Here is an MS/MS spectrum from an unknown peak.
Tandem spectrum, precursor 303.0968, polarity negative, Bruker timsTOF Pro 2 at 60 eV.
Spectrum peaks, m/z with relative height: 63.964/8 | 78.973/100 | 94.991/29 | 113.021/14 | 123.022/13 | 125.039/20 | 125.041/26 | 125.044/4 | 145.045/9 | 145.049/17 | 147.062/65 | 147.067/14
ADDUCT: [M-H]-
FORMULA: C13H18F2N2O2S
SMILES: c1cc(F)c(C2CCCN(S(=O)(=O)NCC)C2)cc1F
